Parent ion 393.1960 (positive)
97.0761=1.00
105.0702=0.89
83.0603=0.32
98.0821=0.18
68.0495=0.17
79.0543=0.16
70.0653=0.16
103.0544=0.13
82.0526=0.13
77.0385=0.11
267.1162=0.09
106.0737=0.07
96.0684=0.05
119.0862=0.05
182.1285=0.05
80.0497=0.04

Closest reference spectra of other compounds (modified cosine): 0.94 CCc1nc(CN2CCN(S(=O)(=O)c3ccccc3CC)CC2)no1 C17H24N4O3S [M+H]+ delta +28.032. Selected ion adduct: [M+H]+. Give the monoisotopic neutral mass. 392.1882. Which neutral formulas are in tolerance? C19H28N4O3S (+1.3 ppm), C16H29FN4O4S (-1.6 ppm), C13H31Cl2FN6O2 (+4.5 ppm); 86 CHNOPSFCl formulas within 10 ppm. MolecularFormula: C19H28N4O3S. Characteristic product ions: 77.0385 = phenyl. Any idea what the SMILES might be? O=S(=O)(c1cc(C)ccc1C)N1CCN(Cc2noc(C(C)(C)C)n2)CC1. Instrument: Bruker timsTOF Pro 2. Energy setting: 60 eV. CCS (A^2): 198.9.
